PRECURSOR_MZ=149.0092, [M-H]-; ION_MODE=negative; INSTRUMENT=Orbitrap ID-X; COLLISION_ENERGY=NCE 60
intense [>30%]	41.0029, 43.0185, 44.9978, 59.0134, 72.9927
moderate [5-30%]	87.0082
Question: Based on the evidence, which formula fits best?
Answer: C4H6O6
Question: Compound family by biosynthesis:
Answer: Fatty acids; Fatty Acids and Conjugates; Hydroxy fatty acids
Question: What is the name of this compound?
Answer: Tartaric acid
Question: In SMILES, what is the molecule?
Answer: O=C(O)C(O)C(O)C(=O)O
Question: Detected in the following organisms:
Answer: Punica granatum, Vitis vinifera, among others
